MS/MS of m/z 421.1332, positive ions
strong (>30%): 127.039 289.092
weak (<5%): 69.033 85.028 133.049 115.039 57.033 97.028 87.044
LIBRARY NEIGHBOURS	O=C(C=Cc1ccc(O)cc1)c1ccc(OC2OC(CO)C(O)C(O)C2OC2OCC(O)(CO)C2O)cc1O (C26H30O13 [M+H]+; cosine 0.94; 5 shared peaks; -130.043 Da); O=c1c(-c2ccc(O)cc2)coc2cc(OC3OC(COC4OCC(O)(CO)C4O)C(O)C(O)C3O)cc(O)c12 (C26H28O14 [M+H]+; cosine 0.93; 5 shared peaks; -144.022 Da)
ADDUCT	[M+H]+
FORMULA	C17H24O12
FRAGMENTS	289.092 C12H17O8+, 133.049 C5H9O4+, 127.039 C6H7O3+, 85.028 C4H5O2+, 69.033 C4H5O+
NEUTRAL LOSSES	C5H8O4 (an anhydropentose) to 289.092
GROUPS	alcohol; glycoside
SMILES	Cc1occc(=O)c1OC1OC(COC2OCC(O)(CO)C2O)C(O)C(O)C1O
INSTRUMENT	Orbitrap ID-X
COLLISION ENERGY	NCE 15/20/60 merged
